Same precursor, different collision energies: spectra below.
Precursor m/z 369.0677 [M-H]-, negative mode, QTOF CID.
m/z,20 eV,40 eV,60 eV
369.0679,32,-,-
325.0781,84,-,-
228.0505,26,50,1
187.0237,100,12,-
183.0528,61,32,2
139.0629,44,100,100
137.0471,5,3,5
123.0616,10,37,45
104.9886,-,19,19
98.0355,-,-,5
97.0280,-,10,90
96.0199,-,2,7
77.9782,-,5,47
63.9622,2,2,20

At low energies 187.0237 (C8H8FO2S-) dominates the spectrum; 139.0629 (C5H7N4O-) does so at high energies.
{"fragments": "325.0781 C13H14FN4O3S-; 228.0505 C10H11FNO2S-; 187.0237 C8H8FO2S-; 183.0528 C6H7N4O3-; 139.0629 C5H7N4O-; 123.0616 C8H8F-; 77.9782 CH2O2S-; 63.9622 O2S-", "formula": "C14H15FN4O5S", "smiles": "Cc1ccc(CS(=O)(=O)N2Cc3n[nH]c(=O)n3CC2C(=O)O)cc1F"}
